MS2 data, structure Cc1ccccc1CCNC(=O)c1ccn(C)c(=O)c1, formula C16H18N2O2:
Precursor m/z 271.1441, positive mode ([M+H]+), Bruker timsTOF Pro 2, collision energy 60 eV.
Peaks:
mz,intensity
109.0530,999
80.0498,215
91.0546,147
108.0447,60
81.0573,52
117.0707,52
115.0550,49
78.0342,48
77.0386,45
103.0555,38
153.0661,33
104.0624,27
119.0863,22
